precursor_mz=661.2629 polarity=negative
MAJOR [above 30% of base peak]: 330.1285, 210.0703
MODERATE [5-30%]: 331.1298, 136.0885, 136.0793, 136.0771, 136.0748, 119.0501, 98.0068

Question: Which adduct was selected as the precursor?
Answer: [2M-H]-
Question: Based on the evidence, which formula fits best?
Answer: C17H21N3O2S
Question: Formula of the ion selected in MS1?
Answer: C34H41N6O4S2-
Question: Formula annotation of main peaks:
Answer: 210.0703 C9H12N3OS-; 136.0771 C8H10NO-; 119.0501 C8H7O-; 98.0068 C4H4NS-
Question: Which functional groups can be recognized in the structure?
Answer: phenol, urea, benzene ring, thiazole
Question: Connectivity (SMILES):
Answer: Cc1csc(C(NC(=O)NCCc2ccc(O)cc2)C2CC2)n1
Question: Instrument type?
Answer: Bruker timsTOF Pro 2
Question: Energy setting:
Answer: 40 eV
Question: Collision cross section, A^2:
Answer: 247.1
